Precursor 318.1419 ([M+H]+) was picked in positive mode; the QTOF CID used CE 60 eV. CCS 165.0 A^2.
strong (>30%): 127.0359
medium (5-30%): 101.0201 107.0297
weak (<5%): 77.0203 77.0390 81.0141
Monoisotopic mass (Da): 317.1340. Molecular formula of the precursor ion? C17H18F2N3O+. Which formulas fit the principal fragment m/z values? 127.0359 C7H5F2+. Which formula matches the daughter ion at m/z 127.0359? C7H5F2+. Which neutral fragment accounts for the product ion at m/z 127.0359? C10H13N3O. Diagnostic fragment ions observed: 77.0390 = phenyl. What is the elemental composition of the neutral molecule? C17H17F2N3O. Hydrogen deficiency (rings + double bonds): 10. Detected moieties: amide, benzene ring, aryl fluoride. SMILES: O=C(c1cnccn1)N(Cc1c(F)cccc1F)C1CCCC1.
